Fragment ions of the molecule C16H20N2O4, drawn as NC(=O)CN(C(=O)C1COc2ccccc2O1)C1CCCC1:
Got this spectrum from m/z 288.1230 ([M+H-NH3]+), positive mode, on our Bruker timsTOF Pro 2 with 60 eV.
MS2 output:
135.0447 Th / 100 "C8H7O2+", 77.0385 Th / 80 "C6H5+", 107.0496 Th / 49 "C7H7O+", 81.0330 Th / 45 "C5H5O+", 109.0287 Th / 44 "C6H5O2+", 79.0542 Th / 29 "C6H7+", 69.0696 Th / 8 "C5H9+", 98.0962 Th / 5 "C6H12N+"
Ion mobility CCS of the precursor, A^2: 161.1
